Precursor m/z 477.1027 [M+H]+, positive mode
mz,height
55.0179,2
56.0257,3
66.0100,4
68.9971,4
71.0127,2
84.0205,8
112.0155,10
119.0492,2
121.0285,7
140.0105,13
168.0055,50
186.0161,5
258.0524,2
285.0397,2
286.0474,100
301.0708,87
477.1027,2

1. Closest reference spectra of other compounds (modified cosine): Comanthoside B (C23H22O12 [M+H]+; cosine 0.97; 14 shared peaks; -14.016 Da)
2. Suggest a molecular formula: C22H20O12
3. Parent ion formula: C22H21O12+
4. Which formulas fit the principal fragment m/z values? 301.0708 C16H13O6+; 286.0474 C15H10O6+; 140.0105 C6H4O4+; 112.0155 C5H4O3+; 84.0205 C4H4O2+
5. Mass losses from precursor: C6H8O6 (an anhydro-hexuronic acid) to 301.0708
6. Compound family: Flavonoids / Flavonoid glycosides
7. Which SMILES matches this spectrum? c12c(O)c(OC)c(OC3OC(C(=O)O)C(O)C(O)C3O)cc1oc(-c1ccc(O)cc1)cc2=O
8. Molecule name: 6-O-Methylscutellarin
9. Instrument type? Orbitrap ID-X, MSn scans merged into one pseudo-MS2
10. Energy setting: stepped or merged NCE 20/30/40/60
